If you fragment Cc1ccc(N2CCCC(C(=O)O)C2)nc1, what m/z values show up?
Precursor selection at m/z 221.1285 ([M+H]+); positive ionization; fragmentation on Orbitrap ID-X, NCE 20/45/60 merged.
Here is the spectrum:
abundant at m/z 175.123 [C11H15N2+], 203.118 [C12H15N2O+], 221.128 [C12H17N2O2+].
less abundant at m/z 110.060 [C6H8NO+], 121.076 [C7H9N2+], 133.076 [C8H9N2+], 135.092 [C8H11N2+], 147.092 [C9H11N2+].
low abundance at m/z 65.038 [C5H5+], 67.054 [C5H7+], 92.049 [C6H6N+], 132.068 [C8H8N2+], 146.084 [C9H10N2+], 185.108 [C12H13N2+].
